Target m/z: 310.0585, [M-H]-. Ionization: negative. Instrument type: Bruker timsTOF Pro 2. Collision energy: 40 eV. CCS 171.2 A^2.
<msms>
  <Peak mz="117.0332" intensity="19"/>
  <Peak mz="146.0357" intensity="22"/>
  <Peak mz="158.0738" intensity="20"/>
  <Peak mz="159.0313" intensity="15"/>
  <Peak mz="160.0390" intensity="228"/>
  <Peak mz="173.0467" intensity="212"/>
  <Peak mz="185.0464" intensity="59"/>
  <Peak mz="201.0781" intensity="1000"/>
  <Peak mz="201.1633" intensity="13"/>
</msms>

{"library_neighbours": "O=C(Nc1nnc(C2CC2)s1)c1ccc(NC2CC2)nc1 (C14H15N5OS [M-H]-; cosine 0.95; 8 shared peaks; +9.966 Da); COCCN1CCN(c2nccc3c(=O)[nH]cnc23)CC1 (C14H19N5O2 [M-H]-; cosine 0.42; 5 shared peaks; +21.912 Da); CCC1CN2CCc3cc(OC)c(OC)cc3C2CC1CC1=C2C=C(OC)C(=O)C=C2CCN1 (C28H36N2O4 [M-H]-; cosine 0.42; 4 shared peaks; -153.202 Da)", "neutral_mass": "311.0652", "candidate_formulas": "C13H17Cl2F2NO (+0.8 ppm), C12H11F2N5OS (+1.7 ppm), C12H14N3O5P (-4.3 ppm); 56 CHNOPSFCl formulas within 10 ppm", "formula": "C12H11F2N5OS", "smiles": "O=C(Nc1nnc(C(F)F)s1)c1ccc(NC2CC2)nc1"}
